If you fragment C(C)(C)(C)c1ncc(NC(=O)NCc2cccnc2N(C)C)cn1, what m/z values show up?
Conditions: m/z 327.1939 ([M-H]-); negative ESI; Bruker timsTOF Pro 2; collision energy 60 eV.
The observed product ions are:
```
* 107.0605 -> 22 = C6H7N2-
* 123.0924 -> 66 = C7H11N2-
* 134.0726 -> 643 = C7H8N3-
* 135.0800 -> 885
* 150.1039 -> 1000 = C8H12N3-
```
Ion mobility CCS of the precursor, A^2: 194.6
